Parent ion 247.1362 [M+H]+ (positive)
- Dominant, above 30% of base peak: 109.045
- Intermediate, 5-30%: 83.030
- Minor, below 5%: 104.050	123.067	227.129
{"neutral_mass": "246.1281", "formula": "C13H15FN4", "precursor_ion": "C13H16FN4+", "fragments": "109.045 C7H6F+", "groups": "benzene ring; aryl fluoride", "smiles": "Cn1c(NCc2ccc(F)cc2)nnc1C1CC1", "instrument": "Bruker timsTOF Pro 2", "collision_energy": "40 eV", "ccs": "157.7"}
